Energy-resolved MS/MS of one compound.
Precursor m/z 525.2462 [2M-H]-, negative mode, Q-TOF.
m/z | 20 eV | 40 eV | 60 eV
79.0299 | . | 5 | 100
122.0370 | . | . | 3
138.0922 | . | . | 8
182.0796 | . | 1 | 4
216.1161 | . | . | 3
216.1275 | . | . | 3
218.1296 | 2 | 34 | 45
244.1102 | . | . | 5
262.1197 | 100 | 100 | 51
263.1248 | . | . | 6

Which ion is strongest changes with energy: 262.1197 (C13H16N3O3-) at the low end, 79.0299 (C4H3N2-) at the high end.
Question: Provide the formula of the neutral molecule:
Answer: C13H17N3O3
Question: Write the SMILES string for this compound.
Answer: C(=O)(O)CCC1CCCCN1C(=O)c1ccnnc1
